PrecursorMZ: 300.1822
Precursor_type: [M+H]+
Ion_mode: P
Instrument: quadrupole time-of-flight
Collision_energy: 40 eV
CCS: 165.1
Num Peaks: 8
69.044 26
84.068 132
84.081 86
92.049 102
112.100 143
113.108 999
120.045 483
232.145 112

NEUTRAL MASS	299.1746
PRECURSOR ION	C16H22N5O+
FORMULA	C16H21N5O
SMILES	CCN1CCN(C(=O)Cc2ccncc2)CC1c1ncc[nH]1
